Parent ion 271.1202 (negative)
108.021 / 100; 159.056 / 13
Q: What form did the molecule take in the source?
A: [M-H]-
Q: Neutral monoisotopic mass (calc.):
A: 272.1273
Q: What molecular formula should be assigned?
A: C14H16N4O2
Q: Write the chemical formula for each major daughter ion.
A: 108.021 C4H2N3O-
Q: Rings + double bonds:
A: 9
Q: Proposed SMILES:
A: Cc1ccc(C(=O)Nc2ccn(CCC(N)=O)n2)cc1
Q: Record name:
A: N-[1-(2-carbamoylethyl)-1H-pyrazol-3-yl]-4-methylbenzamide
Q: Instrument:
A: Bruker timsTOF Pro 2
Q: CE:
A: 60 eV
Q: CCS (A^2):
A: 169.4
